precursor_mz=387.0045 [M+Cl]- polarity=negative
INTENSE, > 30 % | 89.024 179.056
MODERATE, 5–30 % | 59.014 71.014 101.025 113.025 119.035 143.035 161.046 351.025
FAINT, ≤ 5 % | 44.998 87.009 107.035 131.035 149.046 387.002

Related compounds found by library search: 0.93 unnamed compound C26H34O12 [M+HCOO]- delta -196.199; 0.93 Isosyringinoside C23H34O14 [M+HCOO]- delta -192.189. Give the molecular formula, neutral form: C16H13ClO7. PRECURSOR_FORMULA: C16H13Cl2O7-. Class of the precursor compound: Phenylpropanoids and polyketides / Isocoumarins and derivatives. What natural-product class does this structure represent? Shikimates and Phenylpropanoids / Coumarins / Isocoumarins. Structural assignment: COC1=C(Cl)C(C)(O)c2c(oc(=O)c3c(O)cc(OC)cc23)C1=O. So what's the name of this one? (1R)-2-chloro-1,7-dihydroxy-3,9-dimethoxy-1-methylbenzo[c]chromene-4,6-dione. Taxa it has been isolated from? Rhizopycnis vagum. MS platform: Orbitrap ID-X. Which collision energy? NCE 15%.
